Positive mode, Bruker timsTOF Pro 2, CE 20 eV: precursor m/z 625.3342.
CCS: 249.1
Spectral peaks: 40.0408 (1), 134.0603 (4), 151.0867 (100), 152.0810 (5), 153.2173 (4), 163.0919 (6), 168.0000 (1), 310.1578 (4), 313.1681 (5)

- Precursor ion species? [2M+H]+
- Neutral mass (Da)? 312.1638
- What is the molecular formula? C19H21FN2O
- Which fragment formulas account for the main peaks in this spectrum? 163.0919 C11H12F+, 151.0867 C8H11N2O+, 134.0603 C8H8NO+
- Annotation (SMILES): NC(=O)c1cccc(CNC2(c3ccc(F)cc3)CCCC2)c1
